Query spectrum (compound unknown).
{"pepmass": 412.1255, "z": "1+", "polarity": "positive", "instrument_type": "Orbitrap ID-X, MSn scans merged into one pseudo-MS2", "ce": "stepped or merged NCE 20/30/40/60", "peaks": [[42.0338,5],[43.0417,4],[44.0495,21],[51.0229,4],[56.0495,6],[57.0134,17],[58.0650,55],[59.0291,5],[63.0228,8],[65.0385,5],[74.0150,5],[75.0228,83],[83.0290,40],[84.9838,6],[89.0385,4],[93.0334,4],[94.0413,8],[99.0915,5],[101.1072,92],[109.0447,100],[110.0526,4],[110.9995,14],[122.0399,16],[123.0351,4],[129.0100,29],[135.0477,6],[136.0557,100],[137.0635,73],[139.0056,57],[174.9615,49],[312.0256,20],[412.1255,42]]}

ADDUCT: [M+H]+
PRECURSOR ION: C19H24ClFN3O2S+
FRAGMENTS: 136.0557 C8H7FN+, 109.0447 C7H6F+, 101.1072 C5H13N2+
DIAGNOSTIC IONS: 109.0447 = fluorobenzyl
FORMULA: C19H23ClFN3O2S
RDBE: 9
SMILES: CN1CCN(C(CNS(=O)(=O)c2ccc(Cl)cc2)c2ccc(F)cc2)CC1
